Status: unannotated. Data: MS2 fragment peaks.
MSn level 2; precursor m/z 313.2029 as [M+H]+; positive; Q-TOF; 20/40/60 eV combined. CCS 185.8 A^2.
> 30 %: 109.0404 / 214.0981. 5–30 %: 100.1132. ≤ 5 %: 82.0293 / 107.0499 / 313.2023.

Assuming [M+H]+, what neutral mass results? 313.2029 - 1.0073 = 312.1956 Da.
Of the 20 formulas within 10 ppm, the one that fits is C18H24N4O (+2.0 ppm, RDBE 9).
My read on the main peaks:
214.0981 C12H12N3O+, loss of C6H13N
109.0404 C5H5N2O+, loss of C13H20N2
100.1132 C6H14N+, loss of C12H11N3O
Substructure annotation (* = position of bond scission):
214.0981 *Cc1ccc(NC(=O)c2cnn(C)c2)cc1
109.0404 *C(=O)c1cnn(C)c1
100.1132 *N1CCCCC1C
Confirmed: CC1CCCCN1Cc1ccc(NC(=O)c2cnn(C)c2)cc1 (C18H24N4O).
